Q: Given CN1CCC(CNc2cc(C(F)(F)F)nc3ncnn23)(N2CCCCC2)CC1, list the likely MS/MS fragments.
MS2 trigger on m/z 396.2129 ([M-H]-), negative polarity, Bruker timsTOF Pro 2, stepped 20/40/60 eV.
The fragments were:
(119.036, 6); (160.013, 10); (187.027, 3); (214.035, 54); (215.043, 38); (396.214, 100)
Ion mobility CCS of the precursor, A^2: 196.1
